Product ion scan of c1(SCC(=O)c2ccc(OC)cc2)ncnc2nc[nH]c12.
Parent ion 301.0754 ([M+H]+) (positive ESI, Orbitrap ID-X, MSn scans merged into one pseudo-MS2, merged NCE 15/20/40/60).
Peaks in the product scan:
**S (30-100%)** 92.0255 [C6H4O+] / 135.0439 [C8H7O2+] / 301.0751 [C14H13N4O2S+]
**M (5-30%)** 51.0229 / 64.0307 [C5H4+] / 77.0385 [C6H5+] / 95.0490 [C6H7O+] / 121.0646 [C8H9O+]
